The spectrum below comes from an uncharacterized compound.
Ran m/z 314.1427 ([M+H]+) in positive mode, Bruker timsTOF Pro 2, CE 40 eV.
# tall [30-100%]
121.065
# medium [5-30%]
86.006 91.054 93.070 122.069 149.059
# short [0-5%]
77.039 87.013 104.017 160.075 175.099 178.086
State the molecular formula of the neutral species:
C15H23NO4S
Assigned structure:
Cc1ccc(OCC(=O)NCCS(=O)(=O)C(C)(C)C)cc1
